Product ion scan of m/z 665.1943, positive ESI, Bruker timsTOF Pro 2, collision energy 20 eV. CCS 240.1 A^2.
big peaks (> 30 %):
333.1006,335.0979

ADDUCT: [2M+H]+
FORMULA: C17H17ClN2O3
FRAGMENTS: 333.1006 C17H18ClN2O3+
RDBE: 10
